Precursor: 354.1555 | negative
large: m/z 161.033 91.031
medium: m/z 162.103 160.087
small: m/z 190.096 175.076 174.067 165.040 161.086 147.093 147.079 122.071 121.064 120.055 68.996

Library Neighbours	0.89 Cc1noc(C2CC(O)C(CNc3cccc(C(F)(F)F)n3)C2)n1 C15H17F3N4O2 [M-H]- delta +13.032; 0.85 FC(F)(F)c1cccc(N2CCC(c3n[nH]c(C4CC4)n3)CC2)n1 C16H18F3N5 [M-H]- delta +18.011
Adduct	[M-H]-
Candidate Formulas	C13H30ClN5S2 (-1.0 ppm), C16H20F3N5O (+2.2 ppm), C14H25N7S2 (+4.2 ppm); 47 CHNOPSFCl formulas within 10 ppm
Formula	C16H20F3N5O
Fragments	162.103 C9H12N3-, 161.033 C6H4F3N2-, 91.031 C5H3N2-
Smiles	CCc1nnc(C2CC(O)C(CNc3cccc(C(F)(F)F)n3)C2)[nH]1
Instrument	Bruker timsTOF Pro 2
Collision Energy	60 eV
Ccs	191.9
